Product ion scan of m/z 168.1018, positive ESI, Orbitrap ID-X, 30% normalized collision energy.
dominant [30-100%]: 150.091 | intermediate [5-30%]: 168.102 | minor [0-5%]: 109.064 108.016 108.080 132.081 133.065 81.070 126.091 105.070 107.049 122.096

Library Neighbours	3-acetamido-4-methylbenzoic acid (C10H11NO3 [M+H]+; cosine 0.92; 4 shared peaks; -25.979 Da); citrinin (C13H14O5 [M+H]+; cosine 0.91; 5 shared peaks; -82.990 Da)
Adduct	[M+H]+
Neutral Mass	167.0946
Candidate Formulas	C9H13NO2 (-0.6 ppm), C4H14ClN5 (+4.5 ppm)
Formula	C9H13NO2
Class	Pyridines and derivatives / Hydropyridines
Smiles	CC(=O)C1=C(C)NC(C)CC1=O
Name	(2R)-5-acetyl-2,6-dimethyl-2,3-dihydro-1H-pyridin-4-one
